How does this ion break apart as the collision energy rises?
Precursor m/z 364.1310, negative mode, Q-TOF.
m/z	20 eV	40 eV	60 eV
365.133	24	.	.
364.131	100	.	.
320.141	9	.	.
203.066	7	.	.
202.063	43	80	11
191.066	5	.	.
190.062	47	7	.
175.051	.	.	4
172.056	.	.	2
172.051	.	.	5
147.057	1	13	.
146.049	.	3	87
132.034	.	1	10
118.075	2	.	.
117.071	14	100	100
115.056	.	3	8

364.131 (C20H18N3O4-) dominates at low energy and 117.071 (C9H9-) at high energy.
What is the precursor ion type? [M-H]-. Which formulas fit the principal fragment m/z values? 202.063 C10H8N3O2-, 190.062 C9H8N3O2-, 147.057 C8H7N2O-, 146.049 C8H6N2O-, 117.071 C9H9-. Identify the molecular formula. C20H19N3O4. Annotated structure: Cn1c(=O)[nH]c2ccc(C(=O)N3CC(C(=O)O)C(c4ccccc4)C3)cc21.
